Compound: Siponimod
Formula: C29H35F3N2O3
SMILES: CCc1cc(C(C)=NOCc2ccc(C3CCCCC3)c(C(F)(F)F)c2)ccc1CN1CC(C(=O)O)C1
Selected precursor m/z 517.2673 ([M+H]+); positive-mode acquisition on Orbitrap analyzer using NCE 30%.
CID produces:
{81.070, 2} [C6H9+] / {119.086, 4} [C9H11+] / {159.042, 12} [C8H6F3+] / {160.112, 61} [C11H14N+] / {173.058, 3} [C9H8F3+] / {175.099, 4} [C11H13NO+] / {178.123, 100} [C11H16NO+] / {239.104, 45} [C14H14F3+] / {241.120, 21} [C14H16F3+] / {348.157, 15} [C20H21F3NO+] / {386.221, 3} / {416.220, 60} [C25H29F3NO+]
